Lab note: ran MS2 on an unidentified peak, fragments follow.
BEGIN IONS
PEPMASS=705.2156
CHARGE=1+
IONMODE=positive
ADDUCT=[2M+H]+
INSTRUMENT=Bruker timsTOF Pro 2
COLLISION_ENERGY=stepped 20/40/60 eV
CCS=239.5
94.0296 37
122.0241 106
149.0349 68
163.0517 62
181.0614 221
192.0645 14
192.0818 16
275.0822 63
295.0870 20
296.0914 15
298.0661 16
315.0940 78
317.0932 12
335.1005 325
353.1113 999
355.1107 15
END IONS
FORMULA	C17H15F3N2O3
SMILES	O=C(c1cccc(=O)[nH]1)N1CC(O)CC1c1ccccc1C(F)(F)F
